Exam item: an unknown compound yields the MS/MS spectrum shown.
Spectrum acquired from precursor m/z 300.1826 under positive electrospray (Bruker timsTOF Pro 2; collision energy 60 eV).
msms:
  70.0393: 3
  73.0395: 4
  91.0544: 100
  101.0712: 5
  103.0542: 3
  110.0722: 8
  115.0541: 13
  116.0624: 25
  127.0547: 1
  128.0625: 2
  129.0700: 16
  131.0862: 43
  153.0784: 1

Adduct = [M+H]+
Formula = C16H21N5O
Smiles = O=C(NCCCn1cncn1)NC1CCCc2ccccc21
